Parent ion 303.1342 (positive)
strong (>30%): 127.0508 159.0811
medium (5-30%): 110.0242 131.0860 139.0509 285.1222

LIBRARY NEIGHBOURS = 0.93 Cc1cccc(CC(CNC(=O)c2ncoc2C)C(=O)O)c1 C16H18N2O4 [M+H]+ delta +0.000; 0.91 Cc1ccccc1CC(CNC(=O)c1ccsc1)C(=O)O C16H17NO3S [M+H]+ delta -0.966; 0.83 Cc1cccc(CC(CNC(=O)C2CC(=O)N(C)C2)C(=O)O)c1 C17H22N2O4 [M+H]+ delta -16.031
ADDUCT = [M+H]+
FORMULA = C16H18N2O4
FRAGMENTS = 159.0811 C11H11O+, 127.0508 C5H7N2O2+, 110.0242 C5H4NO2+
GROUPS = carboxylic acid; amide; benzene ring
SMILES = Cc1ccccc1CC(CNC(=O)c1ncoc1C)C(=O)O
INSTRUMENT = Bruker timsTOF Pro 2
COLLISION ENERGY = 20 eV
CCS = 166.0
